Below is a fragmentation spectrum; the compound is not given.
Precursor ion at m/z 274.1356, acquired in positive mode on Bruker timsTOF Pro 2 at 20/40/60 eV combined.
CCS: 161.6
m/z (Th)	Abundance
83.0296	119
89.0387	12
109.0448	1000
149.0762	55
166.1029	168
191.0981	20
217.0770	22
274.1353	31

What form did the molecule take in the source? [M+H]+. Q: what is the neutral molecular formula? C15H16FN3O. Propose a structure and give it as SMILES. c1cccc(F)c1CN(C(=O)c1n[nH]cc1C)C1CC1.
